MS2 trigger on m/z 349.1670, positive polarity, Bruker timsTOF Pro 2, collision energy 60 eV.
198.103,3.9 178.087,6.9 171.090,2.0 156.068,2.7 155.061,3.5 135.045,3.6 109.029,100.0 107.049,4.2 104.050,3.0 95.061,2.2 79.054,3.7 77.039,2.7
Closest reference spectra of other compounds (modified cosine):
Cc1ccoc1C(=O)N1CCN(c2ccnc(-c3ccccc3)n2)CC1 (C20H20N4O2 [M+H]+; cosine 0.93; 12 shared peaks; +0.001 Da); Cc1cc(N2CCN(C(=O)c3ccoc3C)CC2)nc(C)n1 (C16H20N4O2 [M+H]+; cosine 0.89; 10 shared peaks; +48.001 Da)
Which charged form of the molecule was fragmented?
[M+H]+
Formulas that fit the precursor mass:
C9H25FN6O5S (+1.7 ppm), C20H20N4O2 (+3.2 ppm), C9H22F2N6O6 (+8.1 ppm); 59 CHNOPSFCl formulas within 10 ppm
Deduce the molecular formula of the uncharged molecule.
C20H20N4O2
Any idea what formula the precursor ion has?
C20H21N4O2+
Which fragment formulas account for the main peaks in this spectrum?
198.103 C12H12N3+; 178.087 C10H12NO2+; 155.061 C10H7N2+; 135.045 C8H7O2+; 109.029 C6H5O2+; 104.050 C7H6N+; 79.054 C6H7+
Going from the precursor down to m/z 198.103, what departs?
C8H9NO2
RDBE:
13
Write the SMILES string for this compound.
Cc1occc1C(=O)N1CCN(c2ccnc(-c3ccccc3)n2)CC1
